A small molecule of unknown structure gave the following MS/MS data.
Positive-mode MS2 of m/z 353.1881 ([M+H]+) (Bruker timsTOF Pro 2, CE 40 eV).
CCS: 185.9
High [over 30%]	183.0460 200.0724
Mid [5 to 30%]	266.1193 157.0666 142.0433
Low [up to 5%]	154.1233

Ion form [M+H]+; neutral M computed as 353.1881 - 1.0073 = 352.1808.
Mass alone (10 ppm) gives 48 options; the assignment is C18H25FN2O4, error +2.8 ppm, RDBE 7.
Explaining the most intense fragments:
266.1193 C14H17FNO3+, loss of C4H9NO
200.0724 C9H11FNO3+, loss of C9H15NO
183.0460 C9H8FO3+, loss of C9H18N2O
157.0666 C8H10FO2+, loss of C10H16N2O2
142.0433 C7H7FO2+, loss of C11H19N2O2
Explained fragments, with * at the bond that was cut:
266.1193 *C1CCCC1NC(=O)c1cc(OC)c(OC)cc1F
200.0724 *NC(=O)c1cc(OC)c(OC)cc1F
183.0460 *C(=O)c1cc(OC)c(OC)cc1F
157.0666 *c1cc(OC)c(OC)cc1F
The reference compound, COc1cc(F)c(C(=O)NC2CCCC2N2CCC(O)C2)cc1OC, has the formula C18H25FN2O4.
